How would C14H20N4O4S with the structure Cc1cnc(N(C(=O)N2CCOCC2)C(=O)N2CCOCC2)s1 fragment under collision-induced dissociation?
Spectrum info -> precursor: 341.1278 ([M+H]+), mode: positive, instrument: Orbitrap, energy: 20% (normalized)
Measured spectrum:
m/z:
70.029 114.055 201.123 210.070 254.059 341.128
rel_int:
6 100 4 29 47 9
label:
[C3H4NO+] [C5H8NO2+] - [C9H12N3OS+] [C10H12N3O3S+] [C14H21N4O4S+]
